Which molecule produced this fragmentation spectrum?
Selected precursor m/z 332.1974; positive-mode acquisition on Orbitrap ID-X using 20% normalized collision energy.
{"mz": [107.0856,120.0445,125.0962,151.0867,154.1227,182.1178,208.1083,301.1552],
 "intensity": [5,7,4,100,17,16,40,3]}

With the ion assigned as [M+H]+, the free molecule has mass 332.1974 - 1.0073 = 331.1901.
13 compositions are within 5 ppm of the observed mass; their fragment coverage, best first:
C18H25N3O3 +1.6 ppm, 100%
C12H26N7O2P +4.7 ppm, 99%
C13H26ClN7O +4.2 ppm, 87%
C15H26FN3O4 -1.8 ppm, 74%
Preferred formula C18H25N3O3 -- +1.6 ppm, RDBE 8, strongest fragment support.
Formulas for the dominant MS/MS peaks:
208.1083 C10H14N3O2+, loss of C8H12O
182.1178 C10H16NO2+, loss of C8H10N2O
154.1227 C9H16NO+, loss of C9H10N2O2
151.0867 C8H11N2O+, loss of C10H15NO2
120.0445 C7H6NO+, loss of C11H20N2O2
Fragment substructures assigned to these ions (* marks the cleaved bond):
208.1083 *NCC(=O)Nc1ccc(C(=O)NC)cc1
182.1178 *C(=O)CNC(=O)CCC1CCCC1
154.1227 *CNC(=O)CCC1CCCC1
151.0867 *Nc1ccc(C(=O)NC)cc1
It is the C18H25N3O3 compound drawn as CNC(=O)c1ccc(NC(=O)CNC(=O)CCC2CCCC2)cc1.
